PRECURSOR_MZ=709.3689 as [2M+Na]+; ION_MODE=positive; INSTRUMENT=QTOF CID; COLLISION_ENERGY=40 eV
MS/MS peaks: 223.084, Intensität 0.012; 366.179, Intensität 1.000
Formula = C19H25N3O3
Fragments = 366.179 C19H25N3NaO3+
Smiles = c1ccc2c(CCNC(=O)N3CCC(C(=O)OC)CC3)c[nH]c2c1C
Name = methyl 1-{[2-(7-methyl-1H-indol-3-yl)ethyl]carbamoyl}piperidine-4-carboxylate
